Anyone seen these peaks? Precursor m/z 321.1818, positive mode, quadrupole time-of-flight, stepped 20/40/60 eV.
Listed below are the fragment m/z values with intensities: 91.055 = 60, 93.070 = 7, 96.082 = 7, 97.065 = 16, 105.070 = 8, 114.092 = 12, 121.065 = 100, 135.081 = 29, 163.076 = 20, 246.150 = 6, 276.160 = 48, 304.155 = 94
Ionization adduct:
[M+H]+
Exact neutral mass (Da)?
320.1736
Determine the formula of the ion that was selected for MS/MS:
C17H25N2O4+
Can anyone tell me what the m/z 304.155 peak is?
C17H22NO4+
Anything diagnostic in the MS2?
91.055 = benzyl/tropylium
Neutral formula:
C17H24N2O4
Any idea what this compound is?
4-{[3-(2-methoxyphenyl)propanamido]methyl}oxane-4-carboxamide
Inferred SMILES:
COc1ccccc1CCC(=O)NCC1(C(N)=O)CCOCC1
